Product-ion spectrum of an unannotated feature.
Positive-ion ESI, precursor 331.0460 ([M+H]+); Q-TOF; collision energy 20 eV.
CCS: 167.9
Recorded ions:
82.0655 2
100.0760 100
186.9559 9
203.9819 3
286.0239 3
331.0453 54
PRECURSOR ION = C13H17BrFN2O2+
FRAGMENTS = 186.9559 C7H5BrF+; 100.0760 C5H10NO+
FORMULA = C13H16BrFN2O2
SMILES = CC1OCCNC1C(=O)NCc1ccc(F)cc1Br
